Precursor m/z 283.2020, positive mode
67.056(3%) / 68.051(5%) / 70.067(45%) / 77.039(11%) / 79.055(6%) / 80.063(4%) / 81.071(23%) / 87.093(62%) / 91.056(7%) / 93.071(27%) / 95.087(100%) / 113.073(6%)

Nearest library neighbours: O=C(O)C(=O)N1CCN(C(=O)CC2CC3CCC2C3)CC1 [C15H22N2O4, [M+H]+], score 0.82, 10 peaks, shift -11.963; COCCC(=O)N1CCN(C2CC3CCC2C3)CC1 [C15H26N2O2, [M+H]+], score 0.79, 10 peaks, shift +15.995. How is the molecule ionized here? [M+H]+. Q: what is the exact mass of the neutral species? 282.1943. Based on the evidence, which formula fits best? C15H26N2O3. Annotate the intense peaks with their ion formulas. 95.087 C7H11+; 87.093 C4H11N2+; 70.067 C4H8N+. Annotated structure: CCC(=O)N1CCC(NC(=O)CC2(O)CCCCC2)C1. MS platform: Bruker timsTOF Pro 2. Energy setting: 60 eV. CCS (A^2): 170.1.
